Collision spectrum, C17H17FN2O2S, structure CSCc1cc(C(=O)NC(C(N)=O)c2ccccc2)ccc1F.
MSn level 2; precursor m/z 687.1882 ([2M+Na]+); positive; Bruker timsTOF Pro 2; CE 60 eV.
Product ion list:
peakList <- data.frame(mz = c(355.0886, 118.0649),
  intensity = c(999, 86))
CCS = 253.5
